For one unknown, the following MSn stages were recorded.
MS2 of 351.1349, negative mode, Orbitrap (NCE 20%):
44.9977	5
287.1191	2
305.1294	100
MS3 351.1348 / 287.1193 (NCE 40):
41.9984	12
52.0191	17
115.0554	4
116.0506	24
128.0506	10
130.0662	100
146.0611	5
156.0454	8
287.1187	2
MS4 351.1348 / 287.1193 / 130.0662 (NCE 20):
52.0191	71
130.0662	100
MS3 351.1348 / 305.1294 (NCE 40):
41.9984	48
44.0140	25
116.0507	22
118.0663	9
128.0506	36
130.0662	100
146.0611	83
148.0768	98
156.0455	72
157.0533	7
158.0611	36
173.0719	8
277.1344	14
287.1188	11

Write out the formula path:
C20H19N2O4-, minus CH4O3 gives C19H15N2O-, minus C10H7NO gives C9H8N-
C20H19N2O4-, minus CH2O2 gives C19H17N2O2-
{"adduct": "[M+HCOO]-", "formula": "C19H18N2O2", "smiles": "O=C(Cc1c[nH]c2ccccc12)NC1c2ccccc2CC1O"}
